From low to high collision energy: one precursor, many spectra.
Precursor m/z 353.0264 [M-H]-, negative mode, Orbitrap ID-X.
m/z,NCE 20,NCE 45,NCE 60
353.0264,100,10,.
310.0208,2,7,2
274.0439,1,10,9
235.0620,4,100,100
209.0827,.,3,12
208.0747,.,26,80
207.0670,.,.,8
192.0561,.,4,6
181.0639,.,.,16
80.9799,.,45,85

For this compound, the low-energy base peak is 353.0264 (C17H10ClN4OS-) and the high-energy base peak is 235.0620 (C13H7N4O-).
Q: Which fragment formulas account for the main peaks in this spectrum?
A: 235.0620 C13H7N4O-; 209.0827 C12H9N4-; 208.0747 C12H8N4-; 80.9799 C4HS-
Q: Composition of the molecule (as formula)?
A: C17H11ClN4OS
Q: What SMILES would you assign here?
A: c1cncc2[nH]c(-c3ccc(NC(=O)c4csc(Cl)c4)cc3)nc12
